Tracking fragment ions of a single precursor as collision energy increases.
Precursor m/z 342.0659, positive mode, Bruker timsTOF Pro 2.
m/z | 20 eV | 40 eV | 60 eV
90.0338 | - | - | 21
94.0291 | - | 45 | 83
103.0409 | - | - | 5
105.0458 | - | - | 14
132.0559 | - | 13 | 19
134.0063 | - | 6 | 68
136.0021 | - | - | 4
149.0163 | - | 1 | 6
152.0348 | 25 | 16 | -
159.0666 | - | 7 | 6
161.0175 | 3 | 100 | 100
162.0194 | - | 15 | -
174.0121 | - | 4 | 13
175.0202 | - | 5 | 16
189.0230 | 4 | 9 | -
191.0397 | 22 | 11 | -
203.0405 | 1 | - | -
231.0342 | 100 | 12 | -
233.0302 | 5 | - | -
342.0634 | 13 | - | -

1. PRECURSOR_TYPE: [M+H]+
2. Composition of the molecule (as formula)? C15H11N5O3S
3. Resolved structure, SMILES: O=C(CSc1n[nH]c2nc3ccccc3n12)NC(=O)c1ccco1
